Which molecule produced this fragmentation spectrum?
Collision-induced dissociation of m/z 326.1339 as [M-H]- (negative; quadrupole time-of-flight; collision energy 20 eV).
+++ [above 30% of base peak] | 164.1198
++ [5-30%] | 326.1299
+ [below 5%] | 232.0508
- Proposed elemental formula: C18H21N3OS
- Write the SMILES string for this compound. c1(C2CCCN(C(=O)C3CSc4ccccc43)C2)cc(C)[nH]n1
